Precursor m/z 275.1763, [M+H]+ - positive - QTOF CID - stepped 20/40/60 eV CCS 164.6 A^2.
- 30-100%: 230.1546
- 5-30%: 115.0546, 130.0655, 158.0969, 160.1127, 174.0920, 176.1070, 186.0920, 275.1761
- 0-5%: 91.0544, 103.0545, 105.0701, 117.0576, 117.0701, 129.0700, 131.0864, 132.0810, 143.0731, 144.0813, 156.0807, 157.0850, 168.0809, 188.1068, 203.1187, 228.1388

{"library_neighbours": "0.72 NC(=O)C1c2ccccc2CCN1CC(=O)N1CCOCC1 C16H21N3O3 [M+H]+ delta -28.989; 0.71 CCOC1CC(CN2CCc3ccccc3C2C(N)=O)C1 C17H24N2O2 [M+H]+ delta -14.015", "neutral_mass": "274.1681", "candidate_formulas": "C16H22N2O2 (+3.3 ppm), C11H23ClN6 (+6.4 ppm), C11H22F4N2O (+8.0 ppm); 10 CHNOPSFCl formulas within 10 ppm", "formula": "C16H22N2O2", "smiles": "NC(=O)C1Cc2ccccc2CN1CCOC1CCC1"}
